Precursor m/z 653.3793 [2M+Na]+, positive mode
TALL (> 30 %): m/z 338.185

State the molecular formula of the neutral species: C18H25N3O2
MS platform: Bruker timsTOF Pro 2
Energy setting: 40 eV
Collision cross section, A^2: 261.3
